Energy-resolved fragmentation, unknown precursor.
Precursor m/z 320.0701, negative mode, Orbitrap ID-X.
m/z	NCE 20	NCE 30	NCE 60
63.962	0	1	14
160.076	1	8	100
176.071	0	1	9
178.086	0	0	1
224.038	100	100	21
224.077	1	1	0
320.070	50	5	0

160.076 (C10H10NO-) becomes the base peak at high energy, while 224.038 (C10H10NO3S-) holds that role at low energy.
1. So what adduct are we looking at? [M-H]-
2. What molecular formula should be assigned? C14H15N3O4S
3. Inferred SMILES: Cc1cc(NS(=O)(=O)c2ccc(N3CCCC3=O)cc2)no1
